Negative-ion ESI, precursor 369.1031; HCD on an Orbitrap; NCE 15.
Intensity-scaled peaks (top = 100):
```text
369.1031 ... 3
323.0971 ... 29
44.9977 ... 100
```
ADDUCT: [M+HCOO]-
FORMULA: C17H16N4OS
FRAGMENTS: 323.0971 C17H15N4OS-
SMILES: O=C(NCc1cccs1)NCc1cccnc1-c1cccnc1
